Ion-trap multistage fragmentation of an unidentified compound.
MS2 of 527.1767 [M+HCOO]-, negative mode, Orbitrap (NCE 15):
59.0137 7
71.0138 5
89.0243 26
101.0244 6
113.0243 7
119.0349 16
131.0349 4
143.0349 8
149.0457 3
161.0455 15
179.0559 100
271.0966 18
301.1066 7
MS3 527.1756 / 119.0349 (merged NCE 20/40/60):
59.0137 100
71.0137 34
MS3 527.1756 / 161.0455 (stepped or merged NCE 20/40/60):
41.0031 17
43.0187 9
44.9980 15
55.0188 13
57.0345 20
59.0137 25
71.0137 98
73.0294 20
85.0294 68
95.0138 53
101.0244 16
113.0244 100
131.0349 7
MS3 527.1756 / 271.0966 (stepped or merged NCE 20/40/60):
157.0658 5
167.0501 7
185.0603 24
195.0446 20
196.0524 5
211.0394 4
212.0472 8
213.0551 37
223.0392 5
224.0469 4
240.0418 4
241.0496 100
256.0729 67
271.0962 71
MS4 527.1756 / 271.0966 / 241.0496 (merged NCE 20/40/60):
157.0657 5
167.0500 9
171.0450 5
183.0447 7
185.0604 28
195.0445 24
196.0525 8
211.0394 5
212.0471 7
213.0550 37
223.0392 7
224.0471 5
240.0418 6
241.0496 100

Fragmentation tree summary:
C24H31O13-, minus C20H24O9 gives C4H7O4-
C24H31O13-, minus C18H22O8 gives C6H9O5-
C24H31O13-, minus C8H16O9 gives C16H15O4-, minus C2H6 gives C14H9O4-
Neutral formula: C23H30O11. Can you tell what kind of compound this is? Phenylpropanoids and polyketides > Stilbenes > Stilbene glycosides. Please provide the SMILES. COc1cc(C(CO)C(OC2OC(CO)C(O)C(O)C2O)c2ccc(O)c(OC)c2)ccc1O.
